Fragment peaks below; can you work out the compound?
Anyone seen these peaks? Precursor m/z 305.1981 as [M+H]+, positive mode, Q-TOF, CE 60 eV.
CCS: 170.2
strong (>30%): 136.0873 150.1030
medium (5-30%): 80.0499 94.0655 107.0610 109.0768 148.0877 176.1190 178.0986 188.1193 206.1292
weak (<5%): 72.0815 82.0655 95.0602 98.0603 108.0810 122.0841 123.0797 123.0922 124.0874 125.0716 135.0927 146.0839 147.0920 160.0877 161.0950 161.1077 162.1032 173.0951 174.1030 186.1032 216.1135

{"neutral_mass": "304.1899", "precursor_ion": "C16H25N4O2+", "fragments": "206.1292 C11H16N3O+; 188.1193 C11H14N3+; 178.0986 C9H12N3O+; 176.1190 C10H14N3+; 150.1030 C8H12N3+; 148.0877 C8H10N3+; 136.0873 C7H10N3+; 107.0610 C6H7N2+", "formula": "C16H24N4O2", "rdbe": "7", "groups": "amide; alcohol; aniline nitrogen; piperidine; pyrrolidine; pyrimidine", "smiles": "Cc1cnc(N2CCCC(O)(C(=O)N3CCCC3)C2)nc1C"}
